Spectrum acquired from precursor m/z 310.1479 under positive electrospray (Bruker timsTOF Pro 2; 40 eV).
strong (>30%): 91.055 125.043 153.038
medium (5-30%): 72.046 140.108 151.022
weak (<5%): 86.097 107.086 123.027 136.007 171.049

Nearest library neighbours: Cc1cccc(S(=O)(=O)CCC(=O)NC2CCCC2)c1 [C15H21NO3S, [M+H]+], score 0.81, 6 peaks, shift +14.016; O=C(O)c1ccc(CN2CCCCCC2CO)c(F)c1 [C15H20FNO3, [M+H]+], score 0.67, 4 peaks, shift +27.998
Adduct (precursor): [M+H]+
Which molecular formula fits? C16H23NO3S
Translate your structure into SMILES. Cc1ccc(S(=O)(=O)CCC(=O)NC2CCCC2)c(C)c1
